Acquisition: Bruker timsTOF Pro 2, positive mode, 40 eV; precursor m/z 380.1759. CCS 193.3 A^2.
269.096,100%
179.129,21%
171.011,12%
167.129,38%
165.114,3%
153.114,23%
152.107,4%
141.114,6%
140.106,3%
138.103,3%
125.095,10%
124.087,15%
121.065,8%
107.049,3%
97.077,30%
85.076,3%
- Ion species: [M+H]+
- Candidate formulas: C17H25N5O3S (+2.1 ppm), C10H25F3N7O3P (-5.9 ppm), C10H28ClFN7O3P (+5.9 ppm), C15H24F3N5OS (+8.6 ppm); 76 CHNOPSFCl formulas within 10 ppm
- State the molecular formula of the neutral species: C17H25N5O3S
- Structure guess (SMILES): COc1ccc(S(=O)(=O)N2CCN(Cc3n[nH]c(C(C)C)n3)CC2)cc1
- What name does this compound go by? 1-(4-methoxybenzenesulfonyl)-4-{[5-(propan-2-yl)-1H-1,2,4-triazol-3-yl]methyl}piperazine
